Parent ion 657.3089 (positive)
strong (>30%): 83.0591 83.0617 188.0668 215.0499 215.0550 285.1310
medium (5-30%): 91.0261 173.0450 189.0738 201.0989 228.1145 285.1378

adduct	[2M+Na]+
formula	C14H19N7O2
fragments	91.0261 C3H4N2Na+, 83.0617 C4H7N2+, 83.0591 C2H8N2Na+
groups	urea
smiles	Cc1nc(Cn2nnc(NC(=O)NC3CC=CCC3)c2C)no1
instrument	Bruker timsTOF Pro 2
collision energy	60 eV
ccs	257.4
